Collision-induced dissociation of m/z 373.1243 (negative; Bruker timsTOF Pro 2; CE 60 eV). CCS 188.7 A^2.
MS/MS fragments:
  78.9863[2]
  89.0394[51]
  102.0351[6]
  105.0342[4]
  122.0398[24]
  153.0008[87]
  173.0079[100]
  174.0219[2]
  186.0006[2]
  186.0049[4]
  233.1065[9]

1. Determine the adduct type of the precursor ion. [M+HCOO]-
2. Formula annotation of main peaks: 173.0079 C7H6FO2S-; 153.0008 C7H5O2S-
3. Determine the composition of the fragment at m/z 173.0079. C7H6FO2S-
4. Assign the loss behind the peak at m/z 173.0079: C9H16N2O3
5. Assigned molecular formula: C15H21FN2O3S
6. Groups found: sulfone; urea; benzene ring; aryl fluoride
7. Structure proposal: CC(NC(=O)NCC1CCC1)c1ccc(S(C)(=O)=O)c(F)c1
